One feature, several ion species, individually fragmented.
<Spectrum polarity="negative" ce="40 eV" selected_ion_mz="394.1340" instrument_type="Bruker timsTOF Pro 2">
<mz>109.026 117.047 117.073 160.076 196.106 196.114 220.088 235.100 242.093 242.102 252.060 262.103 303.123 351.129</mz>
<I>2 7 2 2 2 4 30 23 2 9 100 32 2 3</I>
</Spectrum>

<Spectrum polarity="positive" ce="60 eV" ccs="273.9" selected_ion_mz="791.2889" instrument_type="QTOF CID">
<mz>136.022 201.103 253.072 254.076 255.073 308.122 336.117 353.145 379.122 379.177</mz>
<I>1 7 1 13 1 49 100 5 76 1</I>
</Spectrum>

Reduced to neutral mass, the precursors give 395.1413 from 394.1340 as [M-H]-, 395.1408 from 791.2889 as [2M+H]+.
1. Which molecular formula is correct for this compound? C20H21N5O2S
2. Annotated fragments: from the [M-H]- precursor, 262.103 C13H16N3OS-; 252.060 C14H10N3S-; 220.088 C14H10N3-
3. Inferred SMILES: c1ccccc1-c1nnc(SC(C(=O)NC(N)=O)C(C)C)n1-c1ccccc1
